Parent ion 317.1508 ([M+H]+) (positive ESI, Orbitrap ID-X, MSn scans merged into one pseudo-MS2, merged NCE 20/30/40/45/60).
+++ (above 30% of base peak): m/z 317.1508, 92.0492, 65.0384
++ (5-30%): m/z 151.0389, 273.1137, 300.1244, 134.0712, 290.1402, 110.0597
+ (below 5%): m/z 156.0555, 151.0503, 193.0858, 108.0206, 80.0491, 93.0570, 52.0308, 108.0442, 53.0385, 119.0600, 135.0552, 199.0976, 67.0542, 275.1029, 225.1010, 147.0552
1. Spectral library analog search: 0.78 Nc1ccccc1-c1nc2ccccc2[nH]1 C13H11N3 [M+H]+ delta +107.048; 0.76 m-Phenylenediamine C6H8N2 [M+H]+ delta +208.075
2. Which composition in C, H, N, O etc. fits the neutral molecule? C18H16N6
3. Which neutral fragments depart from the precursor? H3N (ammonia) to 300.1244
4. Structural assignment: Cc1cccc(-n2ncc3c(NCc4cccnc4)ncnc32)c1
